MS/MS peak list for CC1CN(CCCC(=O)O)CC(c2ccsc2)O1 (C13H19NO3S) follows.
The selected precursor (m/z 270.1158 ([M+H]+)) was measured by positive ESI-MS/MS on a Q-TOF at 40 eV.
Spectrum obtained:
- above 30% of base peak: 87.0446 [C4H7O2+], 97.0111 [C5H5S+], 111.0267 [C6H7S+], 138.0376 [C7H8NS+]
- 5-30%: 86.0608 [C4H8NO+], 126.0372 [C6H8NS+], 137.0370, 166.0687 [C9H12NS+]
